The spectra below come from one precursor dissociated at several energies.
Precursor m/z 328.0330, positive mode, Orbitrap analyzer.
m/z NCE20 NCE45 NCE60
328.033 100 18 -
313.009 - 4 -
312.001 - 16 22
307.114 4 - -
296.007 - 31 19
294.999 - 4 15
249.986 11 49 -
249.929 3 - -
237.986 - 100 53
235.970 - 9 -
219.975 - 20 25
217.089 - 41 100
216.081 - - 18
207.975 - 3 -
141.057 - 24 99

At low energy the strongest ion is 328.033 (C17H15BrNO+), but at high energy 217.089 (C16H11N+) outgrows it.
- Determine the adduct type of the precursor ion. [M+H]+
- Propose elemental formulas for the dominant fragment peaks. 312.001 C16H11BrNO+, 296.007 C16H11BrN+, 294.999 C16H10BrN+, 249.986 C11H9BrNO+, 237.986 C10H9BrNO+, 219.975 C10H7BrN+, 217.089 C16H11N+, 216.081 C16H10N+
- Provide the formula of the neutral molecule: C17H14BrNO
- Putative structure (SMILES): c1cccc(Cc2cc3ccc(Br)cc3nc2OC)c1
